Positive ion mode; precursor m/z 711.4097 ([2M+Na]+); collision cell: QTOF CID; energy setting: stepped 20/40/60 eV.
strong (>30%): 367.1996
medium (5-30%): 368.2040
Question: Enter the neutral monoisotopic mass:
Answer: 344.2100
Question: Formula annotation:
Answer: C20H28N2O3
Question: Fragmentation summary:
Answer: 367.1996 C20H28N2NaO3+
